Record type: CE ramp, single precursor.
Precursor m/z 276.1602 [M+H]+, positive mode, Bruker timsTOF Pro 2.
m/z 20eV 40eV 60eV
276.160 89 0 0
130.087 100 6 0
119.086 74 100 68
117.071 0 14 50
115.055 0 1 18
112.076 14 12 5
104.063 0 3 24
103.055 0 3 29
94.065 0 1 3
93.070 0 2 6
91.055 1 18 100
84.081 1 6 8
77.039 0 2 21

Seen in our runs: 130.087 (C6H12NO2+) tops the low-energy scan, 91.055 (C7H7+) tops the high-energy scan.
Question: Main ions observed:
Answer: 130.087 C6H12NO2+, 119.086 C9H11+, 117.071 C9H9+, 115.055 C9H7+, 112.076 C6H10NO+, 104.063 C8H8+, 103.055 C8H7+, 91.055 C7H7+
Question: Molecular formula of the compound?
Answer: C16H21NO3
Question: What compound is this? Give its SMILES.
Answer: Cc1cccc(C(C)C(=O)N2CCC(C(=O)O)CC2)c1
